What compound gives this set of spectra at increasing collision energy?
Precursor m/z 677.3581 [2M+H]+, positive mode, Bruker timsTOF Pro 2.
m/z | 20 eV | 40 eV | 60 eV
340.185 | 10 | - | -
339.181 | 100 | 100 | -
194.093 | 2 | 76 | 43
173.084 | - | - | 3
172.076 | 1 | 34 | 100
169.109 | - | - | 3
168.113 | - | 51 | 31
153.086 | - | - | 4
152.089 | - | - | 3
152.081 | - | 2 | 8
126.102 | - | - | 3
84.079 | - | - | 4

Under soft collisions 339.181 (C19H23N4O2+) leads; under hard collisions 172.076 (C11H10NO+) leads.
Formula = C19H22N4O2
Smiles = Cc1cc(C)c2cc(C(=O)N3CCCC(c4noc(C)n4)C3)[nH]c2c1
